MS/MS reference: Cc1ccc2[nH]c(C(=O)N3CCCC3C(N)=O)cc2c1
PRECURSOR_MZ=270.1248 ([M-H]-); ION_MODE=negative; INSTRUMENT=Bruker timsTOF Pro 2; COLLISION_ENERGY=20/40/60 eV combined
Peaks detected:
mz <- c(129.0586, 130.0662, 154.0533, 155.0615, 173.0719, 210.0802, 224.0833, 225.1036, 227.1196, 252.1150, 270.1255)
intensity <- c(14, 43, 7, 72, 57, 3, 4, 9, 28, 47, 100)
assignment <- c("C9H7N-", "C9H8N-", "C10H6N2-", "C10H7N2-", "C10H9N2O-", "C13H10N2O-", "C13H10N3O-", "C14H13N2O-", "C14H15N2O-", "C15H14N3O-", "C15H16N3O2-")
